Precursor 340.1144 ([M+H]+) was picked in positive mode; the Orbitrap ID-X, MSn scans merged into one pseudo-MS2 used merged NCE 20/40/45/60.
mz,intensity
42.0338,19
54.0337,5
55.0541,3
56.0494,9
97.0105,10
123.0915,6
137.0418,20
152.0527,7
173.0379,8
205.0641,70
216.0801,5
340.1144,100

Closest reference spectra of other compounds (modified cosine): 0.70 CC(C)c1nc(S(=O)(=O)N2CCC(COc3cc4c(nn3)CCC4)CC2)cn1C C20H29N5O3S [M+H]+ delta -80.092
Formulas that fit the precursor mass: C12H17ClF3N5O (-0.7 ppm), C15H21N3O2S2 (-1.2 ppm), C10H13F4N7O2 (+1.3 ppm), C10H21F4N3OS2 (+2.7 ppm), C9H18ClF4N5O2 (-4.1 ppm); 35 CHNOPSFCl formulas within 5 ppm
Determine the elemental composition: C15H21N3O2S2
Identify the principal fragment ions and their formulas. 137.0418 C8H9S+, 97.0105 C5H5S+, 42.0338 C2H4N+
Enter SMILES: CC(C)c1nc(S(=O)(=O)N2CCC(c3ccsc3)C2)cn1C
